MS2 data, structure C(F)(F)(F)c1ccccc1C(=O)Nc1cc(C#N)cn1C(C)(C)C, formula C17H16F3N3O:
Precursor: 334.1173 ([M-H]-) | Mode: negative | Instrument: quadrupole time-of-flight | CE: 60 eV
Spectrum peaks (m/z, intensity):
| Mass | int | annotation |
| ----- | ----- | ----- |
| 77.0147 | 11.3 |  |
| 132.0200 | 100.0 | C6H2N3O- |
| 145.0271 | 41.7 | C7H4F3- |
| 190.0414 | 4.4 | C12H4N3- |
| 208.0509 | 2.3 | C12H6N3O- |
| 210.0478 | 2.5 |  |
